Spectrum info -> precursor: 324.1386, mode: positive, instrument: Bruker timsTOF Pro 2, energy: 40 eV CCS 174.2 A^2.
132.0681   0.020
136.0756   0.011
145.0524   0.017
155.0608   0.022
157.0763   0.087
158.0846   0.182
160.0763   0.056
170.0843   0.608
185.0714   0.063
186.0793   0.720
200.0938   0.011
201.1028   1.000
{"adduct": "[M+H]+", "neutral_mass": "323.1304", "formula": "C15H21N3O3S", "rdbe": "7", "smiles": "CCCS(=O)(=O)NC(c1ccc(OC)cc1)c1nccn1C", "name": "N-[(4-methoxyphenyl)(1-methyl-1H-imidazol-2-yl)methyl]propane-1-sulfonamide"}
